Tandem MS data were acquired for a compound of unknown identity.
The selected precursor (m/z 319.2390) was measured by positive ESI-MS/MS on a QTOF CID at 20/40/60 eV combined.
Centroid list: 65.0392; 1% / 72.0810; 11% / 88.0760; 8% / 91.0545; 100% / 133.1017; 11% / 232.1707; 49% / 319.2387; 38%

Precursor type [M+H]+; M(neutral) = 319.2390 - 1.0073 = 318.2317 Da.
The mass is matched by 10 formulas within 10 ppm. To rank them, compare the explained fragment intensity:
C19H30N2O2 +3.1 ppm, 100%
C24H30 -9.5 ppm, 62%
C12H30N8S +1.0 ppm, 38%
For C19H30N2O2, m/z 232.1707 corresponds to C15H22NO+; C24H30 offers no such fragment.
The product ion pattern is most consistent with C19H30N2O2 (mass error +3.1 ppm, RDBE 6).
With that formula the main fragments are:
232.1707 C15H22NO+, loss of morpholine (C4H9NO)
133.1017 C10H13+, loss of C9H18N2O2
91.0545 C7H7+, loss of C12H24N2O2; benzyl/tropylium
88.0760 C4H10NO+, loss of C15H21NO
72.0810 C4H10N+, loss of C15H21NO2
Candidate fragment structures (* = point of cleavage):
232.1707 *C(C)(C)CNC(=O)C(CCC)c1ccccc1
133.1017 *C(CCC)c1ccccc1
91.0545 *C(*)c1ccccc1
88.0760 *N1CCOCC1
So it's CCCC(C(=O)NCC(C)(C)N1CCOCC1)c1ccccc1, which fits C19H30N2O2.
